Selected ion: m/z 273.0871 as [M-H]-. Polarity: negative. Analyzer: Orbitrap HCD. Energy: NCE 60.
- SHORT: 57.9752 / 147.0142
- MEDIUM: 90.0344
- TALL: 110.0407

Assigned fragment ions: 147.0142 C8H5NS-, 110.0407 C6H5FN-, 90.0344 C6H4N-, 57.9752 CNS-. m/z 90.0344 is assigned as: C6H4N-. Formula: C15H15FN2S. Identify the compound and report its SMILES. CC(NC(=S)Nc1ccc(F)cc1)c1ccccc1.
